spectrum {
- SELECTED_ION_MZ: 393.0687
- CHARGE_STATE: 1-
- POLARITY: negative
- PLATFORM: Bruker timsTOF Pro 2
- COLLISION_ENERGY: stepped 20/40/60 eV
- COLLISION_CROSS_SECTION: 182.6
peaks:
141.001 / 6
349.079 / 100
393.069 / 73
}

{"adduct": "[M-H]-", "candidate_formulas": "C18H19ClN2O4S (+1.4 ppm), C20H15F4O2P (+3.5 ppm), C24H14ClF3 (+6.0 ppm), C13H16F6N2O3S (-6.6 ppm); 210 CHNOPSFCl formulas within 10 ppm", "formula": "C18H19ClN2O4S", "neutral_losses": "CO2 (carbon dioxide) to 349.079", "smiles": "O=C(O)c1ccc(CN2CCN(S(=O)(=O)c3ccccc3)CC2)cc1Cl"}
